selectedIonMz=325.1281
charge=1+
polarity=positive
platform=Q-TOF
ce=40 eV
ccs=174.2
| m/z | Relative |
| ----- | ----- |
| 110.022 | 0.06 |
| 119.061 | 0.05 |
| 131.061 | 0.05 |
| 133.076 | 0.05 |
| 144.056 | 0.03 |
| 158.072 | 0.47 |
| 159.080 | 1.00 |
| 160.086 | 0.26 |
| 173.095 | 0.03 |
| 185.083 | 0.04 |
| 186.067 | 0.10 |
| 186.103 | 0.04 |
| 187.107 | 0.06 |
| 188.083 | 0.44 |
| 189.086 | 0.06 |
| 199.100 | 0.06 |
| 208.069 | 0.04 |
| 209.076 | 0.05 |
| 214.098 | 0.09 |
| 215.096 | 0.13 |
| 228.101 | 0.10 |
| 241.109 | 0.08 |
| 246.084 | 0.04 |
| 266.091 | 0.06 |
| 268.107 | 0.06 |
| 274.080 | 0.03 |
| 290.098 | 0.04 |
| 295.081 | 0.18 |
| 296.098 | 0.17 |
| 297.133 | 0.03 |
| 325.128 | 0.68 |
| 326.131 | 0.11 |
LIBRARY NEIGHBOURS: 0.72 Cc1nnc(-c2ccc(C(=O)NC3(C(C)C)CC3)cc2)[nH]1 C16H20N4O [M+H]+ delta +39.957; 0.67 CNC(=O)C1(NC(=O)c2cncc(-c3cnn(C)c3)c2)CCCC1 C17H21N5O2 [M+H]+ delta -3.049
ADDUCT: [M+H]+
FORMULA: C15H15F3N4O
FRAGMENTS: 295.081 C13H10F3N4O+, 241.109 C13H13N4O+, 188.083 C10H10N3O+, 186.067 C10H8N3O+, 158.072 C9H8N3+
SMILES: CN(C(=O)c1cncc(-c2cnn(C)c2)c1)C1(C(F)(F)F)CC1
